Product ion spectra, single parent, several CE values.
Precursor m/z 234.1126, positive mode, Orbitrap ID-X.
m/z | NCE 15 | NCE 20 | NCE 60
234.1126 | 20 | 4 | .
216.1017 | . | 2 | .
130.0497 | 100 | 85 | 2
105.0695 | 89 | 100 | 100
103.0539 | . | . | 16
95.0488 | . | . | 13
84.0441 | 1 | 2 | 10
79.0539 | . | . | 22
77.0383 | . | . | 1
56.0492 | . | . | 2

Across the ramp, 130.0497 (C5H8NO3+) is the base peak at the low end and 105.0695 (C8H9+) at the high end.
Q: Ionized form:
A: [M+H]+
Q: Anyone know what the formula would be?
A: C13H15NO3
Q: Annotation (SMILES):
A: C1(=O)CC(C(=O)O)CN1C(C)c1ccccc1
